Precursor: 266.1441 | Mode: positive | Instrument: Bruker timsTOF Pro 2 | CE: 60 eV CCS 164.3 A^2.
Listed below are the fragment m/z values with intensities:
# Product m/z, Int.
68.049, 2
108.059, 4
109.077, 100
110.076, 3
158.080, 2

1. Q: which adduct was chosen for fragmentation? [M+H]+
2. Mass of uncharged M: 265.1361
3. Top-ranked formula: C12H19N5S
4. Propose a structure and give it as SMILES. CCCCc1nnc(NCc2cnn(C)c2C)s1
